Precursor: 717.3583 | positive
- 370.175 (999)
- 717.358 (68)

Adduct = [2M+Na]+
Formula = C18H25N3O4
Rdbe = 8
Instrument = Bruker timsTOF Pro 2
Collision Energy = 20 eV
Ccs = 257.7
